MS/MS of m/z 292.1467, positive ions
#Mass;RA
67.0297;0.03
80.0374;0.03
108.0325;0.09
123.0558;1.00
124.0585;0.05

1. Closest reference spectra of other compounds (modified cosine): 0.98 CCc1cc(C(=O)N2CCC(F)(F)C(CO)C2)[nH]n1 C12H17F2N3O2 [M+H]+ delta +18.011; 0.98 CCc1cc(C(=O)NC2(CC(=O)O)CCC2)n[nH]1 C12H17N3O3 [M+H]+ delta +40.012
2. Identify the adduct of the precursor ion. [M+H]+
3. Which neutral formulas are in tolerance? C8H18FN9S (+1.5 ppm), C15H18FN3O2 (+3.8 ppm), C10H16F3N7 (-8.6 ppm); 21 CHNOPSFCl formulas within 10 ppm
4. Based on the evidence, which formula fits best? C15H18FN3O2
5. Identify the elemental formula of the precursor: C15H19FN3O2+
6. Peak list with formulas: 123.0558 C6H7N2O+
7. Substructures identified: amide, benzene ring, pyrazole, aryl fluoride
8. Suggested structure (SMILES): CCc1cc(C(=O)NCC(C)Oc2cccc(F)c2)[nH]n1
9. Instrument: Bruker timsTOF Pro 2
10. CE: 60 eV
11. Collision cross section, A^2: 171.2
